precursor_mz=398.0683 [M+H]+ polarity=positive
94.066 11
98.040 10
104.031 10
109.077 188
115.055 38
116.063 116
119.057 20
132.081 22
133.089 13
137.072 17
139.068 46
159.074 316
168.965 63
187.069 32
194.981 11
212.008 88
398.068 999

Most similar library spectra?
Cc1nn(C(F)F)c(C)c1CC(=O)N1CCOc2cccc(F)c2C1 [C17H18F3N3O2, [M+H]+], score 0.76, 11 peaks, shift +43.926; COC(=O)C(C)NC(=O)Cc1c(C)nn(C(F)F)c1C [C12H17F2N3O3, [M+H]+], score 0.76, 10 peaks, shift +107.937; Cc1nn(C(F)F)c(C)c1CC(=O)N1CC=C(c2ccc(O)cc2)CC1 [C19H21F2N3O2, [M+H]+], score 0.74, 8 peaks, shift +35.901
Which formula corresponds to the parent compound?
C17H18BrF2N3O
Fragment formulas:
187.069 C8H9F2N2O+; 159.074 C7H9F2N2+; 115.055 C9H7+
Tentative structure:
Cc1nn(C(F)F)c(C)c1CC(=O)NC1CC1c1ccccc1Br
Substance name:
N-[(1R,2S)-2-(2-bromophenyl)cyclopropyl]-2-[1-(difluoromethyl)-3,5-dimethyl-1H-pyrazol-4-yl]acetamide
Instrument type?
Bruker timsTOF Pro 2
Which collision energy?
20/40/60 eV combined
Collision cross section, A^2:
187.5
